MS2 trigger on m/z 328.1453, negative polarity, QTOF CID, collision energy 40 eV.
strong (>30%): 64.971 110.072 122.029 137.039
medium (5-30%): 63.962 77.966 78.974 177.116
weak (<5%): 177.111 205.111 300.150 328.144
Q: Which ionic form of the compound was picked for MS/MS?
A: [M-H]-
Q: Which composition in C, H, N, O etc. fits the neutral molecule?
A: C13H23N5O3S
Q: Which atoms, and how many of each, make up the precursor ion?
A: C13H22N5O3S-
Q: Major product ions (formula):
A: 122.029 C3H8NO2S-; 110.072 C5H8N3-; 64.971 HO2S-
Q: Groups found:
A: lactam; sulfonamide; pyrazole
Q: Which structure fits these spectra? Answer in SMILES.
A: CCN(C)S(=O)(=O)NC1CCCN(c2cc(C)nn2C)C1=O
